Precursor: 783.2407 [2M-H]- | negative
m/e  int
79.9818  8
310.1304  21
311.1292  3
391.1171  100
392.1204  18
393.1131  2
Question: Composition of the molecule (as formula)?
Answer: C14H19F3N6O2S
Question: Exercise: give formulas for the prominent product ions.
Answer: 79.9818 H2NO2S-
Question: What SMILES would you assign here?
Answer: Cc1c(N2CCC(CS(N)(=O)=O)CC2)nn2c(C(F)(F)F)nnc2c1C
Question: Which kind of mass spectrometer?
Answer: Bruker timsTOF Pro 2
Question: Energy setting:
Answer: 20/40/60 eV combined
Question: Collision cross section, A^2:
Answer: 260.0
